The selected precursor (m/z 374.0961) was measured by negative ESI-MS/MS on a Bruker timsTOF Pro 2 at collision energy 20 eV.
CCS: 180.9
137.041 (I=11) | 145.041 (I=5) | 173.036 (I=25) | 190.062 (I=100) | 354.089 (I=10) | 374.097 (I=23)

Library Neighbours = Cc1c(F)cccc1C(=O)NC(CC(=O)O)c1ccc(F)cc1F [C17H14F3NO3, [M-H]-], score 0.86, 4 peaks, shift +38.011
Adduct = [M-H]-
Neutral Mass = 375.1031
Candidate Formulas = C18H15F2N3O4 (+0.8 ppm), C12H21Cl2F2N5O2 (-1.8 ppm), C10H22N3O10P (-2.4 ppm), C19H11F2N7 (-2.7 ppm), C9H20F2N7O3PS (-5.4 ppm); 123 CHNOPSFCl formulas within 10 ppm
Formula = C18H15F2N3O4
Fragments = 354.089 C18H13FN3O4-, 190.062 C9H8N3O2-, 173.036 C9H5N2O2-, 145.041 C8H5N2O-, 137.041 C8H6FO-
Neutral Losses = FH (hydrogen fluoride) to 354.089
Smiles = O=C(O)CC(NC(=O)Cn1c(=O)[nH]c2ccccc21)c1ccc(F)cc1F
